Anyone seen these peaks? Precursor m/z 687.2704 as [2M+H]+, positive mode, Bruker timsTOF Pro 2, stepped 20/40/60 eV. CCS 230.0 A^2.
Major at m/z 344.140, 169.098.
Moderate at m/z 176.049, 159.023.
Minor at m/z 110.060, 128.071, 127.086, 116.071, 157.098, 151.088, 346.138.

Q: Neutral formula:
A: C13H21N5O4S
Q: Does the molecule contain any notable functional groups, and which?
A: amide, sulfonamide, imidazole
Q: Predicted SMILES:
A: CC(=O)N1CC(NC(=O)CCNS(=O)(=O)c2cn(C)c(C)n2)C1
